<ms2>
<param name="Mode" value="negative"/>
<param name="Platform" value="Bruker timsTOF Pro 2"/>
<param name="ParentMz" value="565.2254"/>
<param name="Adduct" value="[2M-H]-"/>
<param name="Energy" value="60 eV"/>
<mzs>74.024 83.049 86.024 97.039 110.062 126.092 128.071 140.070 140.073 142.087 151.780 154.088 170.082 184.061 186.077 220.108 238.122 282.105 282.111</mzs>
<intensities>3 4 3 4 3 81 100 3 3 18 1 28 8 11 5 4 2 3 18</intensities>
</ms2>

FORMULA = C12H17N3O5
SMILES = Cc1noc(COCC(=O)N2CCCC(C(=O)O)C2)n1
